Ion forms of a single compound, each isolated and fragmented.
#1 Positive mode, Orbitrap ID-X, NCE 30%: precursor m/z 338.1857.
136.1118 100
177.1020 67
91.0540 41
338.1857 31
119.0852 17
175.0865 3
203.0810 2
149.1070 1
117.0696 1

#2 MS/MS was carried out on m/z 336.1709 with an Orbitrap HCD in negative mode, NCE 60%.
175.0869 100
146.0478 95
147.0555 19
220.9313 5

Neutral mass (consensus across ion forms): 337.1784 from 338.1857 as [M+H]+, 337.1782 from 336.1709 as [M-H]-
What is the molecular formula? C20H23N3O2. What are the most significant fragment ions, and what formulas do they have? from the [M+H]+ precursor, 177.1020 C10H13N2O+, 136.1118 C9H14N+, 119.0852 C9H11+, 91.0540 C7H7+. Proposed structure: CCN1C(=O)Cc2cc(NC(=O)NCCCc3ccccc3)ccc21.
